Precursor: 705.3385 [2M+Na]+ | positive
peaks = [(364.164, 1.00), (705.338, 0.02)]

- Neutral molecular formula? C19H23N3O3
- What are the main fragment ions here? 364.164 C19H23N3NaO3+
- MS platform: Bruker timsTOF Pro 2
- CE: 20 eV
- Collision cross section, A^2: 271.2
